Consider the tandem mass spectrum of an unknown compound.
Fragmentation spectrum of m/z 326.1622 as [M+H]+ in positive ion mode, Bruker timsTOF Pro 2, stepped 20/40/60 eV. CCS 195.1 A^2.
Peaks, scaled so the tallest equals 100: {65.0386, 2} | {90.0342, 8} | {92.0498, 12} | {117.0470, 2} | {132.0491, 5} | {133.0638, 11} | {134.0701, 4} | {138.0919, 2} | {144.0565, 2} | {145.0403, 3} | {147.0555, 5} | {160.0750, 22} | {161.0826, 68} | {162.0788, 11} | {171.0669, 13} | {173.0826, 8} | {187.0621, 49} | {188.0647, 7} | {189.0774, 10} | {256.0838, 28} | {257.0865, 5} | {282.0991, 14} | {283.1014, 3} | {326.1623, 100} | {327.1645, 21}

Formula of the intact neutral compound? C17H19N5O2. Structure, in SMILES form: N(C(=O)c1cc(C(CC)CC)no1)c1cccc(-n2cnnc2)c1.
